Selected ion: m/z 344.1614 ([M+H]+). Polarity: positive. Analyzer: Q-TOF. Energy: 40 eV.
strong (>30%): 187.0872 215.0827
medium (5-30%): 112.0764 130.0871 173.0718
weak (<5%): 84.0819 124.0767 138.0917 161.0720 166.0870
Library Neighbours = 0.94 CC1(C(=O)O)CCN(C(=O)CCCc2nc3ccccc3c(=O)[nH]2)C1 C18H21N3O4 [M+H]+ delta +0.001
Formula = C18H21N3O4
Fragments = 215.0827 C12H11N2O2+, 187.0872 C11H11N2O+, 173.0718 C10H9N2O+, 161.0720 C9H9N2O+, 130.0871 C6H12NO2+, 112.0764 C6H10NO+
Smiles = O=C(O)C1CCCN(C(=O)CCCc2nc3ccccc3c(=O)[nH]2)C1
